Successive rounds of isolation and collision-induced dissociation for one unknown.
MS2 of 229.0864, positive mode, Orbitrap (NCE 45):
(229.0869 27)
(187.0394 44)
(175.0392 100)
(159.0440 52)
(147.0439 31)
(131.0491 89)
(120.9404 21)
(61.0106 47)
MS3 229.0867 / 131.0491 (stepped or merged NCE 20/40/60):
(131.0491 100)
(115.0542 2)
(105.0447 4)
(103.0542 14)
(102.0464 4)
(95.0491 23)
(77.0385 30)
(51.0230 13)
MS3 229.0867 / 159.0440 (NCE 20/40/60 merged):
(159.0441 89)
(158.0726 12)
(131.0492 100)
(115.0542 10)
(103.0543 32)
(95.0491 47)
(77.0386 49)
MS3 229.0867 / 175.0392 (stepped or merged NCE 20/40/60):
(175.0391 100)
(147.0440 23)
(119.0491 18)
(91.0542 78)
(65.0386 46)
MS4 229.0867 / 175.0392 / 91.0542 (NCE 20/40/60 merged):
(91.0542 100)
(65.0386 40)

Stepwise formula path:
C14H13O3+, minus C5H6O2 gives C9H7O+
C14H13O3+, minus C4H6O gives C10H7O2+
C14H13O3+, minus C4H6 gives C10H7O3+
Adduct	[M+H-H2O]+
Formula	C14H14O4
Class	Pyranocoumarins
Smiles	CC1(C)Oc2cc3oc(=O)ccc3cc2CC1O
Name	Decursinol
Main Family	Apiaceae
